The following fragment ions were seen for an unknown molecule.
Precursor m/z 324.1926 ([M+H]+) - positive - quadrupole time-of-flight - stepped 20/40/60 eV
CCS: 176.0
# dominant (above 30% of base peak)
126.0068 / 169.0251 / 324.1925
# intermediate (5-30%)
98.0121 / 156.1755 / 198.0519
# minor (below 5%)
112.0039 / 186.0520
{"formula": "C16H25N3O4", "smiles": "COc1c(C(=O)N2CCC(C)(C)CC(C)(C)C2)[nH]c(=O)[nH]c1=O", "name": "5-methoxy-6-(3,3,5,5-tetramethylazepane-1-carbonyl)-1,2,3,4-tetrahydropyrimidine-2,4-dione"}
